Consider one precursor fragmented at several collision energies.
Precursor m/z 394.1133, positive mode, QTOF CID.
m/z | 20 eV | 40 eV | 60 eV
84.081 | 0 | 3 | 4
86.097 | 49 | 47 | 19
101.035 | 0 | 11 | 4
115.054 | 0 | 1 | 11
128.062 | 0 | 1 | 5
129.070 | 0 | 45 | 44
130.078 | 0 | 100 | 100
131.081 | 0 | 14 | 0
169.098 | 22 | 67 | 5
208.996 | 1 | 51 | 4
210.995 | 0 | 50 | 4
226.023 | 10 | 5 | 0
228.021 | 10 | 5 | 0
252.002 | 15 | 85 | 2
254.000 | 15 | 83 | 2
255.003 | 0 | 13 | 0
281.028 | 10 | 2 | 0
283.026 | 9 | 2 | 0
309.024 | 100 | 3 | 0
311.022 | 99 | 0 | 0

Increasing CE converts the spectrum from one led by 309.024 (C13H14BrN2O2+) to one led by 130.078 (C10H10+).
{"adduct": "[M+H]+", "fragments": "309.024 C13H14BrN2O2+; 252.002 C11H11BrNO+; 208.996 C10H10Br+; 169.098 C8H13N2O2+; 130.078 C10H10+; 129.070 C10H9+; 115.054 C9H7+; 101.035 C3H5N2O2+", "formula": "C18H24BrN3O2", "smiles": "O=C(CNC(=O)N1CCCC1c1ccc(Br)cc1)N1CCCCC1"}
